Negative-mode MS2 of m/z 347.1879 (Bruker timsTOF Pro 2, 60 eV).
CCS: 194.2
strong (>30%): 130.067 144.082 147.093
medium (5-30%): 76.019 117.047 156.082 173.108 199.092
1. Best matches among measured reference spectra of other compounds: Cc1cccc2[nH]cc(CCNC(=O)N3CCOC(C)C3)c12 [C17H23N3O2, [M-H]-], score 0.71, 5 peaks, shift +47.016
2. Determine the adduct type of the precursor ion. [M-H]-
3. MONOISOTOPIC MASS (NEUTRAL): 348.1950
4. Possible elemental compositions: C21H24N4O (+0.5 ppm), C19H29N2O2P (-4.3 ppm), C18H28N4OS (-9.2 ppm); 35 CHNOPSFCl formulas within 10 ppm
5. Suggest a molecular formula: C21H24N4O
6. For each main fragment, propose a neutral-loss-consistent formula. 173.108 C11H13N2-; 147.093 C9H11N2-; 144.082 C10H10N-; 130.067 C9H8N-; 117.047 C7H5N2-
7. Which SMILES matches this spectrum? Cc1ccc2[nH]cc(CCNC(=O)c3ccc(NCC4CC4)nc3)c2c1
